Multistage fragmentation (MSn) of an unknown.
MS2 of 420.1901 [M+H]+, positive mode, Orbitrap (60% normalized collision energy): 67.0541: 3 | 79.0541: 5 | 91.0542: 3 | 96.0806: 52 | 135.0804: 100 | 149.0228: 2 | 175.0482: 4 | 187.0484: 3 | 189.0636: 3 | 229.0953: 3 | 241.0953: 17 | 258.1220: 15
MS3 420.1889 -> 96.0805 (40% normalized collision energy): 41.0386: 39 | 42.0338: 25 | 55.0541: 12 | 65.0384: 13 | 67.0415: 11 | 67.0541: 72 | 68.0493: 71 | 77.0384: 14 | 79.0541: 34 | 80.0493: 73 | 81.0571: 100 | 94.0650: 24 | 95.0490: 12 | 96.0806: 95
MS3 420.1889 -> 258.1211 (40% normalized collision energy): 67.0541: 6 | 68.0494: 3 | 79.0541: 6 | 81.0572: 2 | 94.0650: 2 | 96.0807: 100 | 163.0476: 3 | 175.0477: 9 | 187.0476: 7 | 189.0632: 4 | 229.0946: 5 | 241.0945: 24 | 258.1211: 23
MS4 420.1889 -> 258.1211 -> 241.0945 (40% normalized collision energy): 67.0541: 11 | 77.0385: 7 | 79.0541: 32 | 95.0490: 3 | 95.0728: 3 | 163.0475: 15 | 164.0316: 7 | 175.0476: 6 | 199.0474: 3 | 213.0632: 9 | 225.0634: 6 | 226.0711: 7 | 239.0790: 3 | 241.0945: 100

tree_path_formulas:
C22H25F3N3O2+ -(C16H15F3N2O2)-> C6H10N+
C22H25F3N3O2+ -(C10H10O2)-> C12H15F3N3+ -(H3N)-> C12H12F3N2+
MolecularFormula:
C22H24F3N3O2
Structure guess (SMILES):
c1cc(C(F)(F)F)cnc1N1CC2CCN(C(=O)Cc3ccc(OC)c(C)c3)C2C1
